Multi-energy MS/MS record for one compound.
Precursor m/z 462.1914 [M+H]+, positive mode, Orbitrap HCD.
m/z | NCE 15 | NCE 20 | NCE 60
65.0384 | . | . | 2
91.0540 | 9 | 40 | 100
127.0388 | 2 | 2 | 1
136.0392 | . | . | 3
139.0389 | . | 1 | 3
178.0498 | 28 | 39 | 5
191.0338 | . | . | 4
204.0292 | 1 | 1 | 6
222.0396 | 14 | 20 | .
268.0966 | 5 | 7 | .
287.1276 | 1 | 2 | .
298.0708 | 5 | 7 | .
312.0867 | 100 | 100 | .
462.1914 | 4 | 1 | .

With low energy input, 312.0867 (C17H14NO5+) is the prominent product ion; with high energy input, 91.0540 (C7H7+) is.
formula: C27H27NO6
smiles: c1(OCCCC)ccccc1C1C(C(=O)OCc2ccccc2)=C(N)Oc2cc(C)oc(=O)c21
